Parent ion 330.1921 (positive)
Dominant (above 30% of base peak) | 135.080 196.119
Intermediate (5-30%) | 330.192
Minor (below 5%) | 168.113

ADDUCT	[M+H]+
FORMULA	C17H23N5O2
FRAGMENTS	196.119 C8H14N5O+, 135.080 C9H11O+
SMILES	COc1cccc(C(C)N2CCN(C(=O)c3cnnn3C)CC2)c1
NAME	1-[1-(3-methoxyphenyl)ethyl]-4-(1-methyl-1H-1,2,3-triazole-5-carbonyl)piperazine
INSTRUMENT	Orbitrap ID-X
COLLISION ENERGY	NCE 15%
